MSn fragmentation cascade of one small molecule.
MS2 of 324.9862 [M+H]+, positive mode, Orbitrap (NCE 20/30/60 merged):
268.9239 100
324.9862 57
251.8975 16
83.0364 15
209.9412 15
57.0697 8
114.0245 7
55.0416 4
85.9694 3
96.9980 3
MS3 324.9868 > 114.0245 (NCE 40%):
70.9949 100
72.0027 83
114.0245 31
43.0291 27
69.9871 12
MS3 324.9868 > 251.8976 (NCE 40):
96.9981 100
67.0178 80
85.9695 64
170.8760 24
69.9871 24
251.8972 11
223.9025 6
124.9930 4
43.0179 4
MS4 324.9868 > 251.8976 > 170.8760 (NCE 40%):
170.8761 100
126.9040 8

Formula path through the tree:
C9H14IN2OS+ -(C5H8IO)-> C4H6N2S+
C9H14IN2OS+ -(C4H11N)-> C5H3INOS+
Predicted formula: C9H13IN2OS. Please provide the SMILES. CCCCSc1nc(=O)c(I)c(C)[nH]1. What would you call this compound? 2-(butylsulfanyl)-5-iodo-6-methyl-4-pyrimidinol.
